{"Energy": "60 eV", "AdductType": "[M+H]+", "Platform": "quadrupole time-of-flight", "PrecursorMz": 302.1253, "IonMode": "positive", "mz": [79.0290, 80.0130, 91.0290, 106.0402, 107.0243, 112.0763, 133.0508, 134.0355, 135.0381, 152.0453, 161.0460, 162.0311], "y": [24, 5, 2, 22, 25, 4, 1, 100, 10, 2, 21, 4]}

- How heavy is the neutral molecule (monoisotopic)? 301.1175
- Precursor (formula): C14H16N5O3+
- Major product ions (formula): 134.0355 C6H4N3O+, 107.0243 C5H3N2O+, 79.0290 C4H3N2+
- Give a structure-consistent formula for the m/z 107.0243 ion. C5H3N2O+
- Loss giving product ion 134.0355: C8H12N2O2
- Suggest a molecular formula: C14H15N5O3
- Unsaturation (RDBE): 10
- Which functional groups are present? amide, pyridine, imidazole
- Propose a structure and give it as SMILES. O=C(c1ccc2[nH]c(=O)[nH]c2n1)N1CCN(C(=O)C2CC2)C1
